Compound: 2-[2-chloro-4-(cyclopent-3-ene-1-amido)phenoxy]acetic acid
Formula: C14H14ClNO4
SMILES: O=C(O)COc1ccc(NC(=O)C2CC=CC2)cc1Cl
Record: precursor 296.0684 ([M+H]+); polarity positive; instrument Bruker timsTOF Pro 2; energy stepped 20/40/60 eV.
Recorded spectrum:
MZ;int
142.0060;1.000
296.0692;0.537
200.0114;0.516
95.0247;0.332
137.0715;0.305
228.0065;0.298
156.0216;0.244
250.0636;0.201
93.0581;0.129
182.0009;0.089
106.0294;0.079
Ion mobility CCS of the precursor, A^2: 172.2
